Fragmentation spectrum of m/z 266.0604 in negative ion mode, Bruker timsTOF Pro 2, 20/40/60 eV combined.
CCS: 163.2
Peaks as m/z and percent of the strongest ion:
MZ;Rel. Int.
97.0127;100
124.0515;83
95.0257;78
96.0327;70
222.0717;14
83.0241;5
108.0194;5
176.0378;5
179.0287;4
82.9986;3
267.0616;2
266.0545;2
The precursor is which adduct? [M-H]-. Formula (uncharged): C11H13N3O3S. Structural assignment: Cc1noc(CN(C)Cc2ccsc2C(=O)O)n1.
